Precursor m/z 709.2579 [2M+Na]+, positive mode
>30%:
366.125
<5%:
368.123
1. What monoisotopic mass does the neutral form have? 343.1354
2. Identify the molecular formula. C18H21N3O2S
3. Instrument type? Bruker timsTOF Pro 2
4. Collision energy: 20 eV
5. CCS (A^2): 261.0
